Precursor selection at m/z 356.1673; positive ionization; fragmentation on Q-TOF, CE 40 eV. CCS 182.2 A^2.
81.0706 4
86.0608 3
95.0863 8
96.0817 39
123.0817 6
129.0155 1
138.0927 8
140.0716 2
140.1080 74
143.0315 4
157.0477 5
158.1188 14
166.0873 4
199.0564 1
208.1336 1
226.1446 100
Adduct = [M+H]+
Formula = C18H23F2NO4
Rdbe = 7
Name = 3-{1-[4-(2,4-difluorophenoxy)butanoyl]piperidin-3-yl}propanoic acid
Smiles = O=C(O)CCC1CCCN(C(=O)CCCOc2ccc(F)cc2F)C1
